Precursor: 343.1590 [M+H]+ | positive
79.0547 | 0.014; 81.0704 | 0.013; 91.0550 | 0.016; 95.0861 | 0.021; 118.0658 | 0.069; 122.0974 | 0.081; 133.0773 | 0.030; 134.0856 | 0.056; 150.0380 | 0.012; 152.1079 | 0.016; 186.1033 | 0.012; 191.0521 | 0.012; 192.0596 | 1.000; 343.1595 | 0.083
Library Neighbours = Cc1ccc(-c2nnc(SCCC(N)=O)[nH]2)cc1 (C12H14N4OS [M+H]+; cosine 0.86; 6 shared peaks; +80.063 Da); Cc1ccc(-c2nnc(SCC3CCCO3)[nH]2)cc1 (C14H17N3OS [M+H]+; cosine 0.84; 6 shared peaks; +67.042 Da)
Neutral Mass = 342.1514
Formula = C18H22N4OS
Fragments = 192.0596 C9H10N3S+; 122.0974 C8H12N+; 118.0658 C8H8N+
Groups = nitrile, thioether, benzene ring
Smiles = Cc1ccc(-c2nnc(SCCCC3(C#N)CCOCC3)[nH]2)cc1
Instrument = Bruker timsTOF Pro 2
Collision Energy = 40 eV
Ccs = 185.3
